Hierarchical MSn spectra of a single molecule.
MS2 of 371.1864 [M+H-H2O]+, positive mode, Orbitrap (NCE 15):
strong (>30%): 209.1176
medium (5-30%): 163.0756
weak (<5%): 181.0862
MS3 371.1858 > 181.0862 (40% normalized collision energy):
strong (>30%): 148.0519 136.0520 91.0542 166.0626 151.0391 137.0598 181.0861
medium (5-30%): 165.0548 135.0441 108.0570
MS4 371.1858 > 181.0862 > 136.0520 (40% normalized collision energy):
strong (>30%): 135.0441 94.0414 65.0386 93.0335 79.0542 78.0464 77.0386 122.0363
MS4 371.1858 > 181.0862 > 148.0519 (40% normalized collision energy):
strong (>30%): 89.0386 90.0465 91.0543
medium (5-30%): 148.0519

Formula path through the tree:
C22H27O5+ -(C12H14O2)-> C10H13O3+ -(C2H5O)-> C8H8O2+
C22H27O5+ -(C12H14O2)-> C10H13O3+ -(CH5O)-> C9H8O2+
1. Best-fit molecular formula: C22H28O6
2. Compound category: Cinnamyl alcohols
3. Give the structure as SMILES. COc1cc(C=CCO)ccc1OC(C)Cc1cc(OC)c(OC)c(OC)c1
